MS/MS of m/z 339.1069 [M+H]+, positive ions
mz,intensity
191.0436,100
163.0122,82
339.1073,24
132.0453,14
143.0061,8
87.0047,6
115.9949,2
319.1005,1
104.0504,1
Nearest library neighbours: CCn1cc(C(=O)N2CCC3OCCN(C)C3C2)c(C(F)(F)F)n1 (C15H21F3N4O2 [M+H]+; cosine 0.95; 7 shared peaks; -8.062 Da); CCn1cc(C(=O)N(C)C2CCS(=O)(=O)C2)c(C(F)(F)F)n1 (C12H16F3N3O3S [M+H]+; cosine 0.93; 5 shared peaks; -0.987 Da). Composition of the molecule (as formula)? C15H13F3N4O2. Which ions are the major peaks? 191.0436 C7H6F3N2O+, 163.0122 C5H2F3N2O+. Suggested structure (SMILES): o1c(CNC(=O)c2cn(CC)nc2C(F)(F)F)nc2ccccc12. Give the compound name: N-[(1,3-benzoxazol-2-yl)methyl]-1-ethyl-3-(trifluoromethyl)-1H-pyrazole-4-carboxamide. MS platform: Bruker timsTOF Pro 2. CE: 20/40/60 eV combined. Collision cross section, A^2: 174.0.
